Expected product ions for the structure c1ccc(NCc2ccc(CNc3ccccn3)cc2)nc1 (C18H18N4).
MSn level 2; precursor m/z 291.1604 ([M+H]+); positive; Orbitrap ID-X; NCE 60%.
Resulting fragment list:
large, 30-100%: m/z 96.0441; 119.0727 [C8H9N+]; 197.1074 [C13H13N2+]
medium, 5-30%: m/z 78.0335 [C5H4N+]; 79.0414 [C5H5N+]; 91.0539 [C7H7+]; 92.0618 [C7H8+]; 93.0696 [C7H9+]; 95.0601 [C5H7N2+]; 103.0540 [C8H7+]; 104.0618 [C8H8+]; 105.0444 [C6H5N2+]; 107.0601 [C6H7N2+]; 110.0598; 170.0965; 180.0808 [C13H10N+]; 182.0840 [C12H10N2+]; 195.0918 [C13H11N2+]; 196.0995 [C13H12N2+]
